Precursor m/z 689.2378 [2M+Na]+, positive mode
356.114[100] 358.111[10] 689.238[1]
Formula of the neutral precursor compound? C17H20ClN3O2. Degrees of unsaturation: 9. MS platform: Bruker timsTOF Pro 2. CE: 20 eV. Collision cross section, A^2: 265.4.
